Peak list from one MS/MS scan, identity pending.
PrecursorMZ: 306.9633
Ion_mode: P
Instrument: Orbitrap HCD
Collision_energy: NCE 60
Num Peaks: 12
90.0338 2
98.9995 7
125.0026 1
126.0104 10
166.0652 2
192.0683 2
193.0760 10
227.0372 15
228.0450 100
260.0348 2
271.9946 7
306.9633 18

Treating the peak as [M+H]+ leaves a neutral of 306.9633 - 1.0073 = 305.9560 Da.
Elemental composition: C13H8BrClN2, +0.3 ppm, RDBE 10.
Subformula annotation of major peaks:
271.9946 C13H9BrN2+, loss of a chlorine radical (Cl)
228.0450 C13H9ClN2+, loss of a bromine radical (Br)
227.0372 C13H8ClN2+, loss of hydrogen bromide (BrH)
193.0760 C13H9N2+, loss of BrCl
Substructure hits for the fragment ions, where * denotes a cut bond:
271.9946 *c1ccc2nc(-c3cccc(Br)c3)[nH]c2c1
228.0450 *c1cccc(-c2nc3ccc(Cl)cc3[nH]2)c1
227.0372 *c1cccc(-c2nc3ccc(Cl)cc3[nH]2)c1
193.0760 *c1cccc(-c2nc3ccc(*)cc3[nH]2)c1
Spectrum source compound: Clc1ccc2nc(-c3cccc(Br)c3)[nH]c2c1, C13H8BrClN2.
